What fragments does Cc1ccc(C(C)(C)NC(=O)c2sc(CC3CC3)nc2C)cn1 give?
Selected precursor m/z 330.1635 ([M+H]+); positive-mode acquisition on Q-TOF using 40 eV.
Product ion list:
mz,intensity
134.097,100
94.066,33
135.096,32
197.075,29
106.066,23
155.028,21
180.048,13
330.164,9
Collision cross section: 191.1
